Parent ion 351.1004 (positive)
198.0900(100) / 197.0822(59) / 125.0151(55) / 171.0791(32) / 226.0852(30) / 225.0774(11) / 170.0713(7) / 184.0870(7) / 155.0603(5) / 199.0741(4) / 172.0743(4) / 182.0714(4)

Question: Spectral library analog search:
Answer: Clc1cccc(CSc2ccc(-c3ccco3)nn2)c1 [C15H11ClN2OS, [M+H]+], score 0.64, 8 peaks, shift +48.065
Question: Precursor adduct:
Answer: [M+H]+
Question: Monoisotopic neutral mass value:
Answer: 350.0934
Question: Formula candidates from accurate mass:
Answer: C19H15ClN4O (-0.9 ppm), C10H17F3N2O8 (-1.6 ppm), C11H18F4N2O4S (+2.2 ppm), C9H21ClFN4O5P (+2.6 ppm), C13H19FN2O6S (-4.7 ppm); 57 CHNOPSFCl formulas within 5 ppm
Question: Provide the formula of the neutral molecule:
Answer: C19H15ClN4O
Question: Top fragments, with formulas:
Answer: 226.0852 C12H10N4O+; 225.0774 C12H9N4O+; 198.0900 C11H10N4+; 197.0822 C11H9N4+; 184.0870 C11H10N3+; 182.0714 C11H8N3+; 125.0151 C7H6Cl+
Question: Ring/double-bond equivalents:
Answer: 14
Question: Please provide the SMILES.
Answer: Nc1n[nH]c2cc(-c3ccc(=O)n(Cc4cccc(Cl)c4)c3)ccc12
Question: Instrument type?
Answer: Orbitrap ID-X
Question: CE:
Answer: 60% (normalized)
